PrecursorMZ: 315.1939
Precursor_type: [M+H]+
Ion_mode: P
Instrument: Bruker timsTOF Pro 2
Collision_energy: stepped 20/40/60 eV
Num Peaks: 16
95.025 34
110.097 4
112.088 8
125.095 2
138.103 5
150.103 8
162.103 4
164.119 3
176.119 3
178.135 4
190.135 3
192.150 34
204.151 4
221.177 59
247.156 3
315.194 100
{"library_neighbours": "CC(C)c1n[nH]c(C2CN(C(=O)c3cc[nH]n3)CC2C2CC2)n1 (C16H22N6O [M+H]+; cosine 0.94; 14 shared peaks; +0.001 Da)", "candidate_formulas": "C13H23FN6O2 (-0.1 ppm), C8H24ClFN10 (+2.6 ppm), C16H22N6O (+3.5 ppm), C13H28F2N2O2S (+8.5 ppm), C17H27FO4 (-8.6 ppm); 22 CHNOPSFCl formulas within 10 ppm", "formula": "C16H22N6O", "smiles": "CC(C)c1n[nH]c(C2CN(C(=O)c3cnc[nH]3)CC2C2CC2)n1"}
